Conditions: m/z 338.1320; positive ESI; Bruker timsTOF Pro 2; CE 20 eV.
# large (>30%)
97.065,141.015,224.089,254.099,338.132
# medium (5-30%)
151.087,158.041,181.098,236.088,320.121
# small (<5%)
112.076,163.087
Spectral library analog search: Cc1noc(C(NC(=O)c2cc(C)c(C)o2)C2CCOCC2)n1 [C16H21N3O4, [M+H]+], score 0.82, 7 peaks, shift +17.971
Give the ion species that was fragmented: [M+H]+
Q: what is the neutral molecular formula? C16H17F2N3O3
Q: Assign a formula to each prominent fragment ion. 254.099 C13H14F2NO2+, 141.015 C7H3F2O+, 97.065 C6H9O+
Neutral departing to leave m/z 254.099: C3H4N2O
Structure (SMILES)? Cc1noc(C(NC(=O)c2cc(F)ccc2F)C2CCOCC2)n1
